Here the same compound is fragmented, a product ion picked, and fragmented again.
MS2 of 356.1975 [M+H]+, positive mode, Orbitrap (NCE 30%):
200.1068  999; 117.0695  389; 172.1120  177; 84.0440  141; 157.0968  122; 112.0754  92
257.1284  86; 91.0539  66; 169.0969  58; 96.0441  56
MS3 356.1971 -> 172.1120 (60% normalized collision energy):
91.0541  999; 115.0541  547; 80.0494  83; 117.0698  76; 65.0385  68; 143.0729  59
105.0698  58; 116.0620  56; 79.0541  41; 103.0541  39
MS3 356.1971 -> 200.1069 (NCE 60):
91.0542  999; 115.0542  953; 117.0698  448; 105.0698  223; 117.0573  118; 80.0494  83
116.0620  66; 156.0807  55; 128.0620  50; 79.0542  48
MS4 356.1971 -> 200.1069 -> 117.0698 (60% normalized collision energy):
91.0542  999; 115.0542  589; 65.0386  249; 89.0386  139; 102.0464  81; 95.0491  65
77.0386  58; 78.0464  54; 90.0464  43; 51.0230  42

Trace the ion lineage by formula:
C20H26N3O3+ -(C8H12N2O3)-> C12H14N+
C20H26N3O3+ -(C7H12N2O2)-> C13H14NO+ -(C4H5NO)-> C9H9+
1. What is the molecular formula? C20H25N3O3
2. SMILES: CC1(C(=O)NC2CC(=O)N(C3CC3c3ccccc3)C2)CCC(=O)NC1
